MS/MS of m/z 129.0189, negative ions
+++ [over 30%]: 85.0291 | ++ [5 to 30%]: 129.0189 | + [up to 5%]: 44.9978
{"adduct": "[M-H]-", "neutral_mass": "130.0266", "formula": "C5H6O4", "class": "Fatty acids and conjugates", "np_class": "Fatty acids > Fatty Acids and Conjugates", "smiles": "CC(=CC(=O)O)C(=O)O", "name": "Citraconic acid", "main_family": "Hominidae", "instrument": "Orbitrap ID-X", "collision_energy": "NCE 20%"}
